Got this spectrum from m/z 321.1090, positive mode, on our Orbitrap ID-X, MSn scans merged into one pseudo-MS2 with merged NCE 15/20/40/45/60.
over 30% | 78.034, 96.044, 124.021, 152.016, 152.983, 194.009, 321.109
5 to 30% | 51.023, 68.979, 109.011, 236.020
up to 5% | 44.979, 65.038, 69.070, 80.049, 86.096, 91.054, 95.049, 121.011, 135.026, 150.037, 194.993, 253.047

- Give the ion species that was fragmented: [M+H]+
- What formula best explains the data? C16H20N2OS2
- Which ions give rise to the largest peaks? 194.009 C9H8NS2+; 152.016 C7H6NOS+; 124.021 C6H6NS+
- Can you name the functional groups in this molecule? amide, thiophene, thiazole
- Write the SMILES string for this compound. Cc1nc(-c2cccs2)c(CCC(=O)NC2CCCC2)s1
